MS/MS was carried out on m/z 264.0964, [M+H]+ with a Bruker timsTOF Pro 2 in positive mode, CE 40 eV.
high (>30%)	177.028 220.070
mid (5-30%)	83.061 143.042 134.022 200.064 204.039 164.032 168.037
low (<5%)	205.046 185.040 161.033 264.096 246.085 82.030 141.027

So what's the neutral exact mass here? 263.0882. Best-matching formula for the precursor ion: C10H13F3N3O2+. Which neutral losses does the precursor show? H2O (water) to 246.085; C4H9NO (morpholine) to 177.028. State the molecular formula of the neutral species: C10H12F3N3O2. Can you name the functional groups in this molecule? methoxy, morpholine, pyrimidine, trifluoromethyl. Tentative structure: COc1cc(C(F)(F)F)nc(N2CCOCC2)n1. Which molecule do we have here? 4-[4-methoxy-6-(trifluoromethyl)pyrimidin-2-yl]morpholine.
